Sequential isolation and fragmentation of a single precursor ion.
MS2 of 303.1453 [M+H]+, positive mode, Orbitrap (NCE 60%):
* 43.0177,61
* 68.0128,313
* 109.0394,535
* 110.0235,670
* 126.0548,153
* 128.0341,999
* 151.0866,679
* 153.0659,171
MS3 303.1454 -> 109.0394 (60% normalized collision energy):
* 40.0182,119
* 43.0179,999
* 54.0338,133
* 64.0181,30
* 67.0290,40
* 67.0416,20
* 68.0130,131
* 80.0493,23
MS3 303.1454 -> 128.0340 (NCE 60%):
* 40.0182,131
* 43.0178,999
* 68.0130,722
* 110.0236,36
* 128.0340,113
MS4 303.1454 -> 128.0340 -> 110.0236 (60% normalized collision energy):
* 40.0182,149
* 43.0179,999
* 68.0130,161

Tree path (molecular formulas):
C15H19N4O3+ -(C10H14N2O2)-> C5H5N2O+
Question: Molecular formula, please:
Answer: C15H18N4O3
Question: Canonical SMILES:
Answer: COc1ccnc(N2CCN(C(=O)c3ncoc3C)CC2)c1
